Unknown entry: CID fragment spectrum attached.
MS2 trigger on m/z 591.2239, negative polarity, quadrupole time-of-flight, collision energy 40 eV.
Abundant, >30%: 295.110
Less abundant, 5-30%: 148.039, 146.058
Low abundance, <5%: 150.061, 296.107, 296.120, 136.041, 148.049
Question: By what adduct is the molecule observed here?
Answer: [2M-H]-
Question: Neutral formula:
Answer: C17H16N2O3
Question: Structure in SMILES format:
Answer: O=C1CC(CNC(=O)c2cccc(O)c2)c2ccccc2N1
